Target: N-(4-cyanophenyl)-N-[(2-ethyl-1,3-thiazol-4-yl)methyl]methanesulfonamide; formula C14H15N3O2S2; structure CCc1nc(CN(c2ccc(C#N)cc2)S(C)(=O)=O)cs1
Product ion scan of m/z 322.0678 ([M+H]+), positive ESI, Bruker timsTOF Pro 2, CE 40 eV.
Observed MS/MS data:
128.033 5
126.038 100 C6H8NS+
70.995 38
Collision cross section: 174.0
